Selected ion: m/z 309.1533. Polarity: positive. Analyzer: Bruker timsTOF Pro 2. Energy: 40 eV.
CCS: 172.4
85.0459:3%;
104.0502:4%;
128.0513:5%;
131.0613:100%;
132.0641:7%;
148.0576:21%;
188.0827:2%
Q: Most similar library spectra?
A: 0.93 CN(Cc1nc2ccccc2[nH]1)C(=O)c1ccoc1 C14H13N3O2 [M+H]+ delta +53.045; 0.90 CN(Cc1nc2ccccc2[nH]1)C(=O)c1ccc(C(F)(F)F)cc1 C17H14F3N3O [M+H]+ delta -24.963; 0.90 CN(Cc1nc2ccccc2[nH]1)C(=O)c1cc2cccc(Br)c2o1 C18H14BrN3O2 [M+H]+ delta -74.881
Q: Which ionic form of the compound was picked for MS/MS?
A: [M+H]+
Q: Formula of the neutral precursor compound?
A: C15H18F2N4O
Q: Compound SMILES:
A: CN(Cc1nc2ccccc2[nH]1)C(=O)N1CCC(F)(F)CC1
